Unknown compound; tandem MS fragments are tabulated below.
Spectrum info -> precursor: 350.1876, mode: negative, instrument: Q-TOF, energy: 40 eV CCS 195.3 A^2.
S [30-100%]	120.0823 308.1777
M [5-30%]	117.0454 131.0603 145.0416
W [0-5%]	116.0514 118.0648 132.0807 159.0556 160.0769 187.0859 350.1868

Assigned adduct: [M-H]-. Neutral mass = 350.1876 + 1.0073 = 351.1949 Da.
Of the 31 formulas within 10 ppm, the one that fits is C21H25N3O2 (+0.6 ppm, RDBE 11).
Key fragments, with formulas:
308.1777 C19H22N3O-, loss of ketene (C2H2O)
145.0416 C8H5N2O-, loss of C13H19NO
131.0603 C8H7N2-, loss of C13H17NO2
120.0823 C8H10N-, loss of C13H14N2O2
117.0454 C7H5N2-, loss of C14H19NO2
Pieces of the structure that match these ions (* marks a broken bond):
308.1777 *N1CCCN(CC(=O)Nc2ccc(C)c(C)c2)c2ccccc21
120.0823 *Nc1ccc(C)c(C)c1
Identified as CC(=O)N1CCCN(CC(=O)Nc2ccc(C)c(C)c2)c2ccccc21 (molecular formula C21H25N3O2).
